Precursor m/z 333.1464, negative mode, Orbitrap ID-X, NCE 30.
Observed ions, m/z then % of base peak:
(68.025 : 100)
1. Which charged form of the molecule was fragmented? [M-H]-
2. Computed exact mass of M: 334.1542
3. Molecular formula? C18H18N6O
4. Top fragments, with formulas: 68.025 C2H2N3-
5. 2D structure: Cc1ncc(C(=O)Nc2ccc(Cn3cncn3)cc2)c(C2CC2)n1
